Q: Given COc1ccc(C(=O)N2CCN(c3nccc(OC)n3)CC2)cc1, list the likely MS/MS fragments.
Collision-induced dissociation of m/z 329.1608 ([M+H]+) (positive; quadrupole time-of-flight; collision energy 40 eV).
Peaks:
- m=77.039;h=90
- m=92.026;h=30
- m=107.050;h=95
- m=135.045;h=1000
Ion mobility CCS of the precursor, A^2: 174.3
